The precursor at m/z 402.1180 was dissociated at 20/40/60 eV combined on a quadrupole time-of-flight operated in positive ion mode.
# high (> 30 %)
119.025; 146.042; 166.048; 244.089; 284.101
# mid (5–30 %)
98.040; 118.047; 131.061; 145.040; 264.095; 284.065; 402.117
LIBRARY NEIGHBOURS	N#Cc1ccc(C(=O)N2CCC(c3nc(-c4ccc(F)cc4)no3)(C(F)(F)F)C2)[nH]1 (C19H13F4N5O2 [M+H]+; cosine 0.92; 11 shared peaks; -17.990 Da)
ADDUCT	[M+H]+
NEUTRAL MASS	401.1100
CANDIDATE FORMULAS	C15H26Cl2FN3O2S (+0.1 ppm), C15H24N5O2PS2 (-0.4 ppm), C19H14F3N5O2 (+1.9 ppm), C21H20FNO4S (+2.5 ppm), C15H29Cl2N3OS2 (-5.5 ppm); 163 CHNOPSFCl formulas within 10 ppm
FORMULA	C19H14F3N5O2
PRECURSOR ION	C19H15F3N5O2+
SMILES	N#Cc1ccc(C(=O)N2CCC(c3nc(-c4ccccc4)no3)(C(F)(F)F)C2)[nH]1
